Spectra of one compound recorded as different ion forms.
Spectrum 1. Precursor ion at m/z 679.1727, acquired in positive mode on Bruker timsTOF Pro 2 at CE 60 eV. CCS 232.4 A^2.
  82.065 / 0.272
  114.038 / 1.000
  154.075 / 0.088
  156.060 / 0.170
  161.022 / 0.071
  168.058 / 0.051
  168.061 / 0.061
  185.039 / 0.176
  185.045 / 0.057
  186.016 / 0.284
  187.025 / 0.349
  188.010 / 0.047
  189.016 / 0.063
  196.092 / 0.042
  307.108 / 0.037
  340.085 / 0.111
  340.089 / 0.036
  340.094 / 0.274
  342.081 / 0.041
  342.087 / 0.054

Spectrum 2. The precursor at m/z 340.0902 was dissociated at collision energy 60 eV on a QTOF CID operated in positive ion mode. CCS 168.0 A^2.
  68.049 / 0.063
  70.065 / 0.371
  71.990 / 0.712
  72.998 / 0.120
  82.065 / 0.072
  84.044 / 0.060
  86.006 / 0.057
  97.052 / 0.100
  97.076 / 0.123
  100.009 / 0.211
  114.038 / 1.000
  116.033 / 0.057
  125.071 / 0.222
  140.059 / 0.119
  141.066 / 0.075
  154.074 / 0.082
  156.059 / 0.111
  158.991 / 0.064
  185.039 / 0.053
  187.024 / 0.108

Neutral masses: 339.0827 from 679.1727 as [2M+H]+, 339.0829 from 340.0902 as [M+H]+.
Question: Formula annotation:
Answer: C13H17N5O2S2
Question: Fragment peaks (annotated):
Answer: from the [2M+H]+ precursor, 186.016 C6H8N3S2+, 156.060 C6H10N3S+
Question: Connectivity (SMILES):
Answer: Cn1c(CSc2nnc(N3CCCC3)s2)cc(=O)n(C)c1=O
